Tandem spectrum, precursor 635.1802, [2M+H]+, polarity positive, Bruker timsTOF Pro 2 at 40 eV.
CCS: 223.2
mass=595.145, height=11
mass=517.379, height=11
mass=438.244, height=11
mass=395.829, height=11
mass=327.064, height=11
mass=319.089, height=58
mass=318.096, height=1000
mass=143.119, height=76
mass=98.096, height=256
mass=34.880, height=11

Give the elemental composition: C12H19N3O3S2
Which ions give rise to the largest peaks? 143.119 C7H15N2O+, 98.096 C6H12N+
Notes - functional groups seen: amide; secondary amine; sulfonamide; pyrrolidine; thiophene
Top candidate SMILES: CC1(C)CCNC1C(=O)NCc1ccc(S(N)(=O)=O)s1
